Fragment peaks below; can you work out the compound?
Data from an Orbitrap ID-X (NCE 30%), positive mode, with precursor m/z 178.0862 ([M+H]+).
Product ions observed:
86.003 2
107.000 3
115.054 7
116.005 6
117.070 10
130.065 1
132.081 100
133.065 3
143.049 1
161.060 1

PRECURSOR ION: C10H12NO2+
FRAGMENTS: 132.081 C9H10N+; 117.070 C9H9+; 115.054 C9H7+
FORMULA: C10H11NO2
SMILES: NC1(C(=O)O)Cc2ccccc2C1
